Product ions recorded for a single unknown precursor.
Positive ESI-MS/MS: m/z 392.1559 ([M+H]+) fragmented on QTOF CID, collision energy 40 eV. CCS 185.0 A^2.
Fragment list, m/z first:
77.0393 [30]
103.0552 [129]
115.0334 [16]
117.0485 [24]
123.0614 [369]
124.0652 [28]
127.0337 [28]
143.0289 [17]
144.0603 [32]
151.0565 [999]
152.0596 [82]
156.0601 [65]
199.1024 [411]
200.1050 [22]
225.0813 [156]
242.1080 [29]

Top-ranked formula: C18H22FN5O2S
Canonical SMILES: CCc1nsc(N2CCN(C(=O)NC3CCOc4ccc(F)cc43)CC2)n1
Structure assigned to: 4-(3-ethyl-1,2,4-thiadiazol-5-yl)-N-(6-fluoro-3,4-dihydro-2H-1-benzopyran-4-yl)piperazine-1-carboxamide
